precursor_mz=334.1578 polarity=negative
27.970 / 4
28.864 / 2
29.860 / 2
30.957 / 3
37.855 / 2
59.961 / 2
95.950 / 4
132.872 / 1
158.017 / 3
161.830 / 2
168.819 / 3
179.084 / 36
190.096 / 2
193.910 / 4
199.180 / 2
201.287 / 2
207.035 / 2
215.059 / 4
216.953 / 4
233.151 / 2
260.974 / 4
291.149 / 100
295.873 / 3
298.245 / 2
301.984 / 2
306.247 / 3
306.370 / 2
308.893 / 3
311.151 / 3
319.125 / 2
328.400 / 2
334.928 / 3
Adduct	[M-H]-
Formula	C17H22FN3O3
Fragments	291.149 C16H20FN2O2-
Smiles	CCCC(NC(N)=O)C(=O)NC(C)c1oc2ccc(F)cc2c1C
Instrument	Bruker timsTOF Pro 2
Collision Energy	20/40/60 eV combined
Ccs	203.0
